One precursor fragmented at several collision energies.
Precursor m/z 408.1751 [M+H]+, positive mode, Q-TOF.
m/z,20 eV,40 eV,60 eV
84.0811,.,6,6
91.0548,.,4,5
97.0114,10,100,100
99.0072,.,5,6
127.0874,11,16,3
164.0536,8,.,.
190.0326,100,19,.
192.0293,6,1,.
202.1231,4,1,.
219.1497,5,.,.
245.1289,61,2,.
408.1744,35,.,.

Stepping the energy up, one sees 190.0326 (C10H8NOS+) lose its lead to 97.0114 (C5H5S+).
Top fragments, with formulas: 245.1289 C14H17N2O2+; 190.0326 C10H8NOS+; 127.0874 C6H11N2O+; 97.0114 C5H5S+
So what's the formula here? C23H25N3O2S
SMILES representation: O=C(NC1CCCN(C(=O)Cc2ccccc2)C1)c1cccn1Cc1cccs1
